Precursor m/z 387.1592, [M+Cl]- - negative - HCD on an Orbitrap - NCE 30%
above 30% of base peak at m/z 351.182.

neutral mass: 352.1899
candidate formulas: C20H24N4O2 (-0.4 ppm), C20H32OS2 (+1.0 ppm), C12H26ClFN8O (-1.2 ppm), C17H28ClF3N2 (+1.4 ppm), C17H33FO2S2 (-2.3 ppm); 19 CHNOPSFCl formulas within 5 ppm
formula: C20H24N4O2
smiles: Cn1nc2c(c1CNC(=O)c1cccc(C(=O)NC3CC3)c1)CCCC2
